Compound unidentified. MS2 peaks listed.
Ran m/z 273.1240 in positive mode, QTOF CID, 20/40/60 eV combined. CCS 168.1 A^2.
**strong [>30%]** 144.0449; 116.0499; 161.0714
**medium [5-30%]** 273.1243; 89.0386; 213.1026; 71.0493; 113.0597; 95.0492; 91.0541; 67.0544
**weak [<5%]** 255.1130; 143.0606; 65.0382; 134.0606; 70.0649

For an [M+H]+ ion, the uncharged species has mass 273.1240 - 1.0073 = 272.1167 Da.
The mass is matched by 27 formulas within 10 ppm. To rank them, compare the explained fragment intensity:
C15H16N2O3 +2.3 ppm, 99%
C8H13FN8O2 +8.0 ppm, 99%
C9H17N6O2P +6.1 ppm, 63%
C8H16N8OS -0.2 ppm, 41%
Coverage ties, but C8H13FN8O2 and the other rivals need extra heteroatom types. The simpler C15H16N2O3 is right (+2.3 ppm; RDBE 9).
Key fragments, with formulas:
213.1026 C13H13N2O+, loss of acetic acid (C2H4O2)
161.0714 C9H9N2O+, loss of C6H8O2
144.0449 C9H6NO+, loss of C6H11NO2
116.0499 C8H6N+, loss of C7H11NO3
113.0597 C6H9O2+, loss of C9H8N2O
89.0386 C7H5+, loss of C8H12N2O3
71.0493 C4H7O+, loss of C11H10N2O2
Bond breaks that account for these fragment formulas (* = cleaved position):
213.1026 *C(NC(=O)c1ccc(CC#N)cc1)C1CC1
161.0714 *NC(=O)c1ccc(CC#N)cc1
144.0449 *C(=O)c1ccc(CC#N)cc1
116.0499 *c1ccc(CC#N)cc1
The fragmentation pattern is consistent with c1cc(CC#N)ccc1C(=O)NC(CC(=O)O)C1CC1, formula C15H16N2O3.
